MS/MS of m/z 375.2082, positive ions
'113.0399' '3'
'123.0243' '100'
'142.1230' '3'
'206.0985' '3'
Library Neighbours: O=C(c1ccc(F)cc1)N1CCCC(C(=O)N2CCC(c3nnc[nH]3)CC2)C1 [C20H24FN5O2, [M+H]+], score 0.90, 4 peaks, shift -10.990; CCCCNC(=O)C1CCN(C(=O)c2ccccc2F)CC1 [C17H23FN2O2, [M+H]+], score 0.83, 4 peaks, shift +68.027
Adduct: [M+H]+
Neutral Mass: 374.2006
Candidate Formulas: C13H29ClF2N6O2 (+0.2 ppm), C21H27FN2O3 (+0.9 ppm), C24H26N2O2 (+4.0 ppm); 28 CHNOPSFCl formulas within 5 ppm
Formula: C21H27FN2O3
Smiles: O=C(c1ccc(F)cc1)N1CCCC(C(=O)N2CCOC3CCCCC32)C1
Instrument: Orbitrap ID-X
Collision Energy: NCE 60
